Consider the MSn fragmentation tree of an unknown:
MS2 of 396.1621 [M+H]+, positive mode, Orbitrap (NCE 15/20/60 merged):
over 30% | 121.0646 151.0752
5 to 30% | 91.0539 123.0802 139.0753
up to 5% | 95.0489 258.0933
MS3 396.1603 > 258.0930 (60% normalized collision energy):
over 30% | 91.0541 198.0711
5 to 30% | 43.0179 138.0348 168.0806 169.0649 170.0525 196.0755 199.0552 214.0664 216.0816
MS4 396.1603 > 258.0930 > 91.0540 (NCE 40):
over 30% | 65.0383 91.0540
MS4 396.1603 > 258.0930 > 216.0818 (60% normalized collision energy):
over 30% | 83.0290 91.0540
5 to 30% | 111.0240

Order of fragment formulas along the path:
C23H23FNO4+ -(C8H10O2)-> C15H13FNO2+ -(C8H6FNO2)-> C7H7+
C23H23FNO4+ -(C8H10O2)-> C15H13FNO2+ -(C2H2O)-> C13H11FNO+
Q: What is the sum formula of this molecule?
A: C23H22FNO4
Q: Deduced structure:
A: COc1ccc(OC)c(CN(C(C)=O)c2cc(F)ccc2Oc2ccccc2)c1
